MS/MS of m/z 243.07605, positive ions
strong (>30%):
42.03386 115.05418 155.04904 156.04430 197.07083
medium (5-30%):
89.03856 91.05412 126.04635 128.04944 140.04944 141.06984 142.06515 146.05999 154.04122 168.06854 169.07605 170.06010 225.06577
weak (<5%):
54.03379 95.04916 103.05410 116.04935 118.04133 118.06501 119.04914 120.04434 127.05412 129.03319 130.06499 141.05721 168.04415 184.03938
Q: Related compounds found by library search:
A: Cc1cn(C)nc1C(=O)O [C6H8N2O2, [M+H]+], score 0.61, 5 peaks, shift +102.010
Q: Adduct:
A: [M+H]+
Q: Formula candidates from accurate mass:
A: C11H12F2N2S (-0.6 ppm), C13H10N2O3 (-1.5 ppm), C7H11N6O2P (+2.7 ppm); 10 CHNOPSFCl formulas within 5 ppm
Q: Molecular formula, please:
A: C13H10N2O3
Q: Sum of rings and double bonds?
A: 10
Q: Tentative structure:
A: Cn1cc(C(=O)O)c(-c2coc3ccccc23)n1
Q: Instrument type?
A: Orbitrap ID-X
Q: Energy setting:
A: NCE 60
